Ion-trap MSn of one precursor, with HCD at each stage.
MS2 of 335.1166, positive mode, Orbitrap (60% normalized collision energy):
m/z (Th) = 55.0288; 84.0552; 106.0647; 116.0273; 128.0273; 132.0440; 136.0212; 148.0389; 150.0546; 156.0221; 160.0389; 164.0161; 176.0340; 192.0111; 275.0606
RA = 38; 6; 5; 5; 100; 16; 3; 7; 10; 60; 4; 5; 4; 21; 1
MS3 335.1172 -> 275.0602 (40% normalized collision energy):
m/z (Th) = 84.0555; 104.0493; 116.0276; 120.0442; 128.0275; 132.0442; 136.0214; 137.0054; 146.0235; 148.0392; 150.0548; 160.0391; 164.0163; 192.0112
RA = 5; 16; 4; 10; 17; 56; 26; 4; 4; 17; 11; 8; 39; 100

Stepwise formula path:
C15H19N4O3S+ -(C3H8O)-> C12H11N4O2S+
- How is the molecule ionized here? [M+H]+
- What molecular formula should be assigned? C15H18N4O3S
- Molecular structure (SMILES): CC(C)OC(=O)c1cccc(NC(=O)CSc2nncn2C)c1
